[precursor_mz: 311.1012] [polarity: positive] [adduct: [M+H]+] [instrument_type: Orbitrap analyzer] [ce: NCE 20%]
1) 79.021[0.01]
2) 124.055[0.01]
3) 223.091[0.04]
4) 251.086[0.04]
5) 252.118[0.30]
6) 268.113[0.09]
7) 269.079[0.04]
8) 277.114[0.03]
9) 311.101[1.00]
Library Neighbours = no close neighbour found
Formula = C18H15FN2S
Smiles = Fc1ccc(C2NC(=S)NC3=C2CCc2ccccc23)cc1
Name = 4-(4-fluorophenyl)-3,4,5,6-tetrahydrobenzo[h]quinazoline-2(1H)-thione
